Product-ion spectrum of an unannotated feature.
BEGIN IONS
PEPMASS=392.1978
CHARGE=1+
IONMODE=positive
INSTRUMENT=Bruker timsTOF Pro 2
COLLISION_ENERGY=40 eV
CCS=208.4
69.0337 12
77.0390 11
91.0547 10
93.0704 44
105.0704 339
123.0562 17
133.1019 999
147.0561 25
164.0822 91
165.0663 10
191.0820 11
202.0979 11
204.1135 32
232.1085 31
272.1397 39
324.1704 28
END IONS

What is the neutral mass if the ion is [M+H]+? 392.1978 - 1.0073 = 391.1905 Da.
78 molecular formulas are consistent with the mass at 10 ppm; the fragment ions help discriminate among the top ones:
C14H27FN7O3P +2.1 ppm, 100%
C23H25N3O3 +2.4 ppm, 100%
C14H30N7O2PS -3.6 ppm, 100%
C19H29F3NO2P +4.4 ppm, 100%
C18H26ClN7O +4.6 ppm, 100%
Fragment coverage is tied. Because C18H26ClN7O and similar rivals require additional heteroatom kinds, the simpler C23H25N3O3 is chosen (+2.4 ppm; RDBE 13).
Explaining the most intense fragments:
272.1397 C15H18N3O2+, loss of C8H8O
204.1135 C11H14N3O+, loss of C12H12O2
164.0822 C8H10N3O+, loss of C15H16O2
133.1019 C10H13+, loss of C13H13N3O3
93.0704 C7H9+, loss of C16H17N3O3
Substructure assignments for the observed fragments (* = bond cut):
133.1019 *C(C)(C)c1ccc(C)cc1
93.0704 *c1ccc(C)cc1
The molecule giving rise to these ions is Cc1ccc(C(C)(C)C(=O)Nc2ccc(OCc3noc(C4CC4)n3)cc2)cc1 (C23H25N3O3).
